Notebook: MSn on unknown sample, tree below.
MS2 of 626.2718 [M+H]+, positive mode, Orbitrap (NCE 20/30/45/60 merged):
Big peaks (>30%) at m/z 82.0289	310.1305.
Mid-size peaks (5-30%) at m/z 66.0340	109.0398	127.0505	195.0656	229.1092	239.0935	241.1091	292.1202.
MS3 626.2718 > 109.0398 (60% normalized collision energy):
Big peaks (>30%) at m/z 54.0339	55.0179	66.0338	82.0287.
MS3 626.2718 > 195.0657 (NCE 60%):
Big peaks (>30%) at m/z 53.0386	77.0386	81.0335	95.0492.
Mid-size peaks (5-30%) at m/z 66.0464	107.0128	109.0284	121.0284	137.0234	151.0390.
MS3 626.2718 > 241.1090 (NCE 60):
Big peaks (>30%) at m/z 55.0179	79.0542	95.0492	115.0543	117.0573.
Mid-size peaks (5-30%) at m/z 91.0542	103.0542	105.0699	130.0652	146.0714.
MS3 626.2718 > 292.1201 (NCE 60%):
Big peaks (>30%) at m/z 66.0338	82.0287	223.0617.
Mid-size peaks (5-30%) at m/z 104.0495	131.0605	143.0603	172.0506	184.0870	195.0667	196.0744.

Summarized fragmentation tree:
C33H36N7O6+ -(C23H25N7O2)-> C10H11O4+
C33H36N7O6+ -(C20H23N3O5)-> C13H13N4O+
C33H36N7O6+ -(C17H22N2O5)-> C16H14N5O+
1. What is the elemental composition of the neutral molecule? C33H35N7O6
2. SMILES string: C=CC(=O)Nc1cc(Nc2ncc(C(=O)Nc3cc(NC(=O)c4cc(OC)c(OC)c(OC)c4)ccc3C)c(NC)n2)ccc1C
3. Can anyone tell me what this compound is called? CHMFL-BMX-078
